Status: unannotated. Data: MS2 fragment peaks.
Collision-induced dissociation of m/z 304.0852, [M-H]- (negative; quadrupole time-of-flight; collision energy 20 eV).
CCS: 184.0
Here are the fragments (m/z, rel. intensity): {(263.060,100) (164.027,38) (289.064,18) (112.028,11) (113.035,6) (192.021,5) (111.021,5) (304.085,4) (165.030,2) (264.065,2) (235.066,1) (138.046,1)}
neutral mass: 305.0931
precursor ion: C15H15ClN3O2-
fragments: 289.064 C14H12ClN3O2-; 263.060 C13H12ClN2O2-; 164.027 C9H7ClN-
neutral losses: CH3 (a methyl radical) to 289.064; C2H3N (acetonitrile) to 263.060
formula: C15H16ClN3O2
rdbe: 9
groups: urea; benzene ring; aryl chloride
smiles: C1(NC(=O)Nc2c(C)noc2C)CCc2c(Cl)cccc21
